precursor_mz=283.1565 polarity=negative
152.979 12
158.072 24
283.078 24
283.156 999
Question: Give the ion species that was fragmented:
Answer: [M-H]-
Question: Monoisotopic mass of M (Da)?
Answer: 284.1637
Question: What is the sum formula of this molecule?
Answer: C16H20N4O
Question: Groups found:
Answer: amide; secondary amine; benzene ring; pyrrolidine; pyrazole
Question: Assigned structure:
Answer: O=C(CCC1CCNC1)Nc1ccc(-n2cccn2)cc1
Question: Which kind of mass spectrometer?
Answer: Orbitrap ID-X
Question: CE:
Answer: NCE 20
